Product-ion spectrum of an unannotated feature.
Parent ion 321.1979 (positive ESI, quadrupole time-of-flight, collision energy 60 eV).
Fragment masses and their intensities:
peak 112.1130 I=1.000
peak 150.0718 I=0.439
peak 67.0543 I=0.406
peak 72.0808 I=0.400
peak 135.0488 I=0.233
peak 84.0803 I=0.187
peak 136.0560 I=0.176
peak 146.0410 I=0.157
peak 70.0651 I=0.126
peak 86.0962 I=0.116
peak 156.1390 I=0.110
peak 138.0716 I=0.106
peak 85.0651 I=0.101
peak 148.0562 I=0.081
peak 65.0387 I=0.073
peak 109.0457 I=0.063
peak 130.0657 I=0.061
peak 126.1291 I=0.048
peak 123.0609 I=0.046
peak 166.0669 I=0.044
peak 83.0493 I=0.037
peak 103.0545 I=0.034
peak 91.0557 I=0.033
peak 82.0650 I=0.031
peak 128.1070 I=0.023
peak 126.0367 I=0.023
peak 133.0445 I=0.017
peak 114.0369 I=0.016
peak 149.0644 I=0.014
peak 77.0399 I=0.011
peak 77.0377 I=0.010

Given [M+H]+, one obtains M = 321.1979 - 1.0073 = 320.1906 Da.
We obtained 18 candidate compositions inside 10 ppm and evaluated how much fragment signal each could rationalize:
C18H25FN2O2 +1.9 ppm, 100%
C11H22F2N8O +6.7 ppm, 76%
C13H28N4O3S +7.5 ppm, 93%
C13H23F3N6 -9.4 ppm, 75%
C13H28N4O3S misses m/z 109.0457; C18H25FN2O2 gets it as C7H6F+.
Top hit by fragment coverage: C18H25FN2O2 [+1.9 ppm, RDBE 7]
Main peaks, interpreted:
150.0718 C9H9FN+, loss of C9H17NO2
146.0410 C9H5FN+, loss of C9H21NO2
136.0560 C8H7FN+, loss of C10H19NO2
135.0488 C8H6FN+, loss of C10H20NO2
112.1130 C7H14N+, loss of C11H12FNO2
84.0803 C5H10N+, loss of C13H16FNO2
72.0808 C4H10N+, loss of C14H16FNO2; valine immonium
70.0651 C4H8N+, loss of C14H18FNO2
67.0543 C5H7+, loss of C13H19FN2O2
Fragment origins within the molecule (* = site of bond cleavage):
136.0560 *N1CCc2ccc(F)cc21
135.0488 *N1CCc2ccc(F)cc21
72.0808 *NC(*)C(C)C
70.0651 *NC(*)C(C)C
Everything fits CC(C)C(NC1CCOCC1)C(=O)N1CCc2ccc(F)cc21, a C18H25FN2O2 molecule.
